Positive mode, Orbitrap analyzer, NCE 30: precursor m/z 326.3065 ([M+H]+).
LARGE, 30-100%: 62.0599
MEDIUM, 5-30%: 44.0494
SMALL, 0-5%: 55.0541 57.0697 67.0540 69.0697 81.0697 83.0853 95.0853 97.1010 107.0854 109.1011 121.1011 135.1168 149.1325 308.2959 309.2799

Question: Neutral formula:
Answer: C20H39NO2
Question: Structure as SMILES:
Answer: C(C)CCCCCCC=CCCCCCCCC(=O)NCCO
Question: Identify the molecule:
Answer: n-oleoylethanolamine
